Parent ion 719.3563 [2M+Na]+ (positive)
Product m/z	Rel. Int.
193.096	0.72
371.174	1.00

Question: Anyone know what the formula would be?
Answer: C22H24N2O2
Question: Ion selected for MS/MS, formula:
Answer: C44H48N4NaO4+
Question: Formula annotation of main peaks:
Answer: 371.174 C22H24N2NaO2+, 193.096 C8H14N2NaO2+
Question: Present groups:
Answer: amide, benzene ring
Question: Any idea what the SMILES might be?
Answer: CC(=O)N(C)CC(=O)NCC1CC2c3ccccc3C1c1ccccc12
Question: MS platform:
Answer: Bruker timsTOF Pro 2
Question: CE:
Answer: 60 eV
Question: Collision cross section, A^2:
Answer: 275.0
